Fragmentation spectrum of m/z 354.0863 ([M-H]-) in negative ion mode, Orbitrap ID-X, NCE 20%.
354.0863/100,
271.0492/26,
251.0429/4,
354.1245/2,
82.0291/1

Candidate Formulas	C16H13F4N3O2 (-2.3 ppm), C12H19ClFN3O6 (-3.0 ppm), C22H11F2N3 (+4.1 ppm); 51 CHNOPSFCl formulas within 5 ppm
Formula	C16H13F4N3O2
Rdbe	10
Smiles	O=C(Nc1ccc(Oc2ccc(C(F)(F)F)cn2)c(F)c1)C1(N)CC1
